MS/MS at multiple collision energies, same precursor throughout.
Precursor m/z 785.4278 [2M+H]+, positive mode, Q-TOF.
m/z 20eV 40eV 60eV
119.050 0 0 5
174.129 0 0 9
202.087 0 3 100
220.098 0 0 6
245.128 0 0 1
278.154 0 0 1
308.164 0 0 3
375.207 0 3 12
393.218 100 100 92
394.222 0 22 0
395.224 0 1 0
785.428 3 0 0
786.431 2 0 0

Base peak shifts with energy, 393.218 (C24H29N2O3+) first, then 202.087 (C12H12NO2+) at the top of the ramp.
Question: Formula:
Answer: C24H28N2O3
Question: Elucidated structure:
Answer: O=C1CCCN1Cc1cccc(C(=O)N2CCC(c3ccccc3)C(CO)C2)c1
